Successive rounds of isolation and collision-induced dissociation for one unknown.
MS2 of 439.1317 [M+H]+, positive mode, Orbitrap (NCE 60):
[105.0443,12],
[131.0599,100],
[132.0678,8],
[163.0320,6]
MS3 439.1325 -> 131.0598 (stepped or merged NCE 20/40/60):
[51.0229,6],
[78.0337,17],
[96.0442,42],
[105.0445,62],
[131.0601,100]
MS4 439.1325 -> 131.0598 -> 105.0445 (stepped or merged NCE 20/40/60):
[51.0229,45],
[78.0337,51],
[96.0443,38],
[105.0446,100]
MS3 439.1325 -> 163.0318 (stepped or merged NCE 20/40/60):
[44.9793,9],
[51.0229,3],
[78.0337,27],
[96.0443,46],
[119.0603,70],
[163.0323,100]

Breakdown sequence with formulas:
C24H19N6OS+ -(C16H12N4OS)-> C8H7N2+ -(C2H2)-> C6H5N2+
C24H19N6OS+ -(C16H12N4O)-> C8H7N2S+
1. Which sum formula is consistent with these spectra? C24H18N6OS
2. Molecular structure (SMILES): COc1ccc(-c2nc3ccccc3c3nnc(SCc4cn5ccccc5n4)n23)cc1
3. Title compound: 3-[({IMIDAZO[1,2-A]PYRIDIN-2-YL}METHYL)SULFANYL]-5-(4-METHOXYPHENYL)-[1,2,4]TRIAZOLO[4,3-C]QUINAZOLINE
